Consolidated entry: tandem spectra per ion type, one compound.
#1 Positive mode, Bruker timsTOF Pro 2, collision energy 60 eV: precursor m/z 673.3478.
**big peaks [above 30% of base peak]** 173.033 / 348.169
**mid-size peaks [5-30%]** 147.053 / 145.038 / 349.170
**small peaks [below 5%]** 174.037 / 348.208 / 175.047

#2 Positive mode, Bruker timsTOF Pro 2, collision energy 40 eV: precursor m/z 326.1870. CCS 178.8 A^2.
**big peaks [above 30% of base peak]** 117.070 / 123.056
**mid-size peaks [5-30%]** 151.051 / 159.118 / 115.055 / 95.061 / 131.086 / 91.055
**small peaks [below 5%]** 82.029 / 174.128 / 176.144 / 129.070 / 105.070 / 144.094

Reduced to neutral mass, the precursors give 325.1793 from 673.3478 as [2M+Na]+; 325.1797 from 326.1870 as [M+H]+.
1. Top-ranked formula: C19H23N3O2
2. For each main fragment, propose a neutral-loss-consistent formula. from the [2M+Na]+ precursor, 348.169 C19H23N3NaO2+, 173.033 C7H6N2NaO2+, 147.053 C6H8N2NaO+, 145.038 C6H6N2NaO+
3. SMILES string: CCCC1c2ccccc2CCN1C(=O)c1nc(C)c(C)[nH]c1=O
